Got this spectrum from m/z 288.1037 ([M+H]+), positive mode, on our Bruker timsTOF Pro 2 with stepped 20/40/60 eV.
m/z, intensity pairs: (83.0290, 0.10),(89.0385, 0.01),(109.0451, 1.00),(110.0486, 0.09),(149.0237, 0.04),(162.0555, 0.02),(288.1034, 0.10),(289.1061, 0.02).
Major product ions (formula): 149.0237 C8H5O3+; 109.0451 C7H6F+
Formula: C16H14FNO3
Connectivity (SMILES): CN(Cc1ccc(F)cc1)C(=O)c1cccc(C(=O)O)c1
